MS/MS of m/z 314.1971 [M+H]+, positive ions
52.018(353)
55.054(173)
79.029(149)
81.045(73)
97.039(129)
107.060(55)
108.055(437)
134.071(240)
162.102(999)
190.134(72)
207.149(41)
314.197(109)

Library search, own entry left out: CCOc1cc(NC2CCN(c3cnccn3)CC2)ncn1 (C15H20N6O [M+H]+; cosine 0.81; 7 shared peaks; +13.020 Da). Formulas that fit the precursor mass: C9H27N7O3S (+0.7 ppm), C13H28FNO6 (-0.8 ppm), C17H23N5O (-1.4 ppm), C9H25ClFN9 (-2.3 ppm), C14H29F2NO2S (+3.6 ppm); 8 CHNOPSFCl formulas within 5 ppm. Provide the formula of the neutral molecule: C17H23N5O. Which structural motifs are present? pyrrolidine. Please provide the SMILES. CC(C)(C)c1ccc(OCC2CCN(c3cnccn3)C2)nn1. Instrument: Orbitrap ID-X, MSn scans merged into one pseudo-MS2. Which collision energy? merged NCE 20/30/40/60.
